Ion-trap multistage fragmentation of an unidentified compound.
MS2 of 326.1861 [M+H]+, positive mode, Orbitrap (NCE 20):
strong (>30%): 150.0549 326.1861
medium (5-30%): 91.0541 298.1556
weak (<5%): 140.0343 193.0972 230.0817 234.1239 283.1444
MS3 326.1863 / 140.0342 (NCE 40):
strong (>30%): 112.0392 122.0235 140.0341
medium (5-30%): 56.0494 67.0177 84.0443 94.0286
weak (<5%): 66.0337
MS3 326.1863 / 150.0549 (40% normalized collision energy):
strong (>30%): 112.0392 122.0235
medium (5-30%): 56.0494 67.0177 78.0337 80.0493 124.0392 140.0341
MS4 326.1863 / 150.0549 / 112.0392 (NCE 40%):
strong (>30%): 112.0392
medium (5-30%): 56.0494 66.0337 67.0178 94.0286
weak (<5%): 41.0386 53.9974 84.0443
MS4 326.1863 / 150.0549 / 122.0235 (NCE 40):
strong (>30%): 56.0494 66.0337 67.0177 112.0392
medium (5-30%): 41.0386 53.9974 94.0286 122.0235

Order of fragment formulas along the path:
C19H24N3O2+, minus C11H16N2 gives C8H8NO2+, minus C3H2 gives C5H6NO2+
C19H24N3O2+, minus C11H16N2 gives C8H8NO2+, minus C2H4 gives C6H4NO2+
Which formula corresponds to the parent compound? C19H23N3O2
Compound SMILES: O(CC)c1ncccc1C(=O)N1CCN(Cc2ccccc2)CC1
